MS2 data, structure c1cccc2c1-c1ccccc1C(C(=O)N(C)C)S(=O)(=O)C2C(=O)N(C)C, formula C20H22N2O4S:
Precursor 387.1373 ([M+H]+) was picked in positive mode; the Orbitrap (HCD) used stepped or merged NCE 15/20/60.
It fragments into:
peaks = {46.065: (2, "C2H8N+"), 72.044: (100, "C3H6NO+"), 278.117: (8, "C18H16NO2+"), 342.079: (10, "C18H16NO4S+"), 387.137: (20, "C20H23N2O4S+")}
